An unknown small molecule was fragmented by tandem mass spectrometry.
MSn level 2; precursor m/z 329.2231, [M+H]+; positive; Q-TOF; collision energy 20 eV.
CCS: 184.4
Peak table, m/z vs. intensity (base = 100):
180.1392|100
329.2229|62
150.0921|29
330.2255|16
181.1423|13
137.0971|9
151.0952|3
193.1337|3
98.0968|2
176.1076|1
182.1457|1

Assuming [M+H]+, subtracting the adduct gives 329.2231 - 1.0073 = 328.2158 Da for the neutral.
Candidate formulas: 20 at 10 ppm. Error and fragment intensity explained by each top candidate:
C17H29FN2O3 -1.2 ppm, 81%
C20H28N2O2 +2.3 ppm, 81%
C13H25FN8O +7.0 ppm, 82%
C17H32N2O2S -8.0 ppm, 81%
Fragment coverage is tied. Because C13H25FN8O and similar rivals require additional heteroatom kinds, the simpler C20H28N2O2 is chosen (+2.3 ppm; RDBE 8).
Can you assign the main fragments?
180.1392 C11H18NO+, loss of C9H11NO
150.0921 C9H12NO+, loss of C11H17NO
137.0971 C9H13O+, loss of C11H16N2O
Interpreted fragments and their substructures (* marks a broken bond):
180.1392 *C(C)NC1C2CCOC2C12CCC2
137.0971 *C1C2CCOC2C12CCC2
Hence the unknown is CC(CC(=O)N(C)c1ccccc1)NC1C2CCOC2C12CCC2, corresponding to C20H28N2O2.
Isomers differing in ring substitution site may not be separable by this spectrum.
